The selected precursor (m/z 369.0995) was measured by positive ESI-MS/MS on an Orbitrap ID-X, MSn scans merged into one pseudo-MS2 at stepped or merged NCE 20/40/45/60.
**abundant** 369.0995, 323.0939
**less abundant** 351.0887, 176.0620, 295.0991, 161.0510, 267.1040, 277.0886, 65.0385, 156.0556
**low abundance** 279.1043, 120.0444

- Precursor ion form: [M+H]+
- Monoisotopic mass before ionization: 368.0921
- Fragment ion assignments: 351.0887 C18H12FN4O3+, 323.0939 C17H12FN4O2+, 295.0991 C16H12FN4O+, 279.1043 C16H12FN4+, 277.0886 C16H10FN4+
- Formula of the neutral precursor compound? C18H13FN4O4
- Structure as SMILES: O=C(O)c1ccc(Nc2nc(Nc3cccc(C(=O)O)c3)ncc2F)cc1
